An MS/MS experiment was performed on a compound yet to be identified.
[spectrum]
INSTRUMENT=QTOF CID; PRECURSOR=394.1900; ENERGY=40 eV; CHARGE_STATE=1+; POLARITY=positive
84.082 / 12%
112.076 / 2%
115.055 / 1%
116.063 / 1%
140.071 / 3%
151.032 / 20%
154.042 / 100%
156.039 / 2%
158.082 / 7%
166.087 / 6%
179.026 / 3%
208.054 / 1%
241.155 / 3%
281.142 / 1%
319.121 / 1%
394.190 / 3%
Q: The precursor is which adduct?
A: [M+H]+
Q: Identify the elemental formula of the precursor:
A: C20H29ClN3O3+
Q: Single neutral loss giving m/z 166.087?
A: C11H17ClN2O
Q: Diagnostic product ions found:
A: 84.082 = tetrahydropyridinium (piperidine type)
Q: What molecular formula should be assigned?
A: C20H28ClN3O3
Q: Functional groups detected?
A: amide, lactam, primary amine, benzene ring, piperidine, aryl chloride
Q: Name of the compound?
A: 4-[4-(3-aminopropoxy)piperidine-1-carbonyl]-5-(3-chlorophenyl)-1-methylpyrrolidin-2-one
Q: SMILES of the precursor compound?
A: CN1C(=O)CC(C(=O)N2CCC(OCCCN)CC2)C1c1cccc(Cl)c1
